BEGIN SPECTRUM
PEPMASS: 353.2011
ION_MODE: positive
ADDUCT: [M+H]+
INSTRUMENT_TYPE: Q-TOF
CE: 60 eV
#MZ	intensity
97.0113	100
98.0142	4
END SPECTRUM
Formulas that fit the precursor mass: C10H28N10S2 (-0.5 ppm), C15H22F2N8 (+0.8 ppm), C17H28N4O2S (+1.5 ppm), C12H23F3N8O (-2.5 ppm), C22H28N2S (-9.9 ppm); 37 CHNOPSFCl formulas within 10 ppm. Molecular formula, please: C17H28N4O2S. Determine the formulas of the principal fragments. 97.0113 C5H5S+. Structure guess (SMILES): CC(NC(=O)NCC1CCN(Cc2cccs2)CC1)C(=O)N(C)C.
